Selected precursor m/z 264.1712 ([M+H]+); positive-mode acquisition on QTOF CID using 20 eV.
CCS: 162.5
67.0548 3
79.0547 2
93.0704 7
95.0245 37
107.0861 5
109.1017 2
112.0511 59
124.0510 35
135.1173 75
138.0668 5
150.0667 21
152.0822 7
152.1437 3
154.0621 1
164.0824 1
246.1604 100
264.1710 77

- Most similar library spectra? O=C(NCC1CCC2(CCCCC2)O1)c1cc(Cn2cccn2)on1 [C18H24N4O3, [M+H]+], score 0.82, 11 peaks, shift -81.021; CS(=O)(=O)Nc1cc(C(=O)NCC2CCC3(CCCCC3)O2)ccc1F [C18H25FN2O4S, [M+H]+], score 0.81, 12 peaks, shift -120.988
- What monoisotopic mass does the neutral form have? 263.1634
- Formulas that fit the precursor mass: C14H21N3O2 (+2.1 ppm), C12H26NO3P (-4.2 ppm), C13H26ClNO2 (-4.9 ppm), C9H22ClN7 (+5.3 ppm); 7 CHNOPSFCl formulas within 10 ppm
- Formula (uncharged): C14H21N3O2
- In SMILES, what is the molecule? O=C(NCC1CCC2(CCCCC2)O1)c1cc[nH]n1
